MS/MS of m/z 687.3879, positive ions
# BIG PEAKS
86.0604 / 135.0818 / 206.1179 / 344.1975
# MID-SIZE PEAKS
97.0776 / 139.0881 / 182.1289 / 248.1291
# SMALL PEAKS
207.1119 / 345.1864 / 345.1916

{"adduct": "[2M+H]+", "neutral_mass": "343.1896", "formula": "C19H25N3O3", "precursor_ion": "C38H51N6O6+", "fragments": "206.1179 C12H16NO2+; 135.0818 C9H11O+; 86.0604 C4H8NO+", "smiles": "c1(CC(=O)N2CCOCC2c2c(C)n[nH]c2C)ccc(OC)cc1C", "instrument": "Bruker timsTOF Pro 2", "collision_energy": "60 eV", "ccs": "252.2"}
